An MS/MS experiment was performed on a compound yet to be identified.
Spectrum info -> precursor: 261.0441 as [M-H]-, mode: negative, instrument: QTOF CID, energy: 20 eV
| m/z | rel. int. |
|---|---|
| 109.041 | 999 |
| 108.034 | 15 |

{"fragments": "109.041 C5H5N2O-", "formula": "C13H11ClN2O2", "rdbe": "9", "groups": "amide; benzene ring; pyridine; aryl chloride", "smiles": "O=C(Cc1ccc(Cl)cc1)Nc1cnccc1O"}
